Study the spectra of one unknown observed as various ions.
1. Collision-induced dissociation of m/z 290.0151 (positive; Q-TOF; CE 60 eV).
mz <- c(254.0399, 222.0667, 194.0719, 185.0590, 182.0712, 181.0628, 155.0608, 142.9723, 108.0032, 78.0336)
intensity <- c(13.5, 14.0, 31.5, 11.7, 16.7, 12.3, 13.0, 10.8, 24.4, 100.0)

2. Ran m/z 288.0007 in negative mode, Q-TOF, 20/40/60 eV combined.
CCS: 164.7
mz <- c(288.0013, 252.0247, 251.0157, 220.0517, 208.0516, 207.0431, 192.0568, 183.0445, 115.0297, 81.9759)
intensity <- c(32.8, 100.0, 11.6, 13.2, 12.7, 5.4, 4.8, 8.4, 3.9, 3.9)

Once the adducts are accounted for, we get 289.0078 from 290.0151 as [M+H]+; 289.0080 from 288.0007 as [M-H]-.
FORMULA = C13H8ClN3OS
FRAGMENTS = from the [M-H]- precursor, 252.0247 C13H6N3OS-
NAME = 2-[2-(5-chlorothiophen-2-yl)ethenyl]-3H,4H-pyrido[3,4-d]pyrimidin-4-one
SMILES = O=c1[nH]c(C=Cc2ccc(Cl)s2)nc2cnccc12
